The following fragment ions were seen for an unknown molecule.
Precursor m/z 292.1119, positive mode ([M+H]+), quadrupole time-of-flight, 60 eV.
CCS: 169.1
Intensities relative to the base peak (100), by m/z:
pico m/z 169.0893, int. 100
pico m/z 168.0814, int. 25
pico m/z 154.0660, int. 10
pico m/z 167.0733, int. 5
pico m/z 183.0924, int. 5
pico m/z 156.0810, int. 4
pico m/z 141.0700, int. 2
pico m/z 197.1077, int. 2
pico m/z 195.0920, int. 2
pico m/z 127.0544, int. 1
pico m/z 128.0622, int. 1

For [M+H]+ the neutral molecule weighs 292.1119 - 1.0073 = 291.1046.
Elemental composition C14H17N3O2S (+1.6 ppm, RDBE 8), picked from 36 formulas within 10 ppm.
Product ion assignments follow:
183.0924 C12H11N2+, loss of C2H7NO2S
169.0893 C12H11N+, loss of C2H7N2O2S
168.0814 C12H10N+, loss of C2H8N2O2S
167.0733 C12H9N+, loss of C2H9N2O2S
156.0810 C11H10N+, loss of C3H8N2O2S
154.0660 C11H8N+, loss of C3H10N2O2S
These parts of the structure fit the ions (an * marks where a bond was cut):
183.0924 *N(*)Cc1cccc(-c2ccncc2)c1
169.0893 *Cc1cccc(-c2ccncc2)c1
168.0814 *Cc1cccc(-c2ccncc2)c1
167.0733 *Cc1cccc(-c2ccncc2)c1
Result: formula C14H17N3O2S, SMILES CCN(Cc1cccc(-c2ccncc2)c1)S(N)(=O)=O
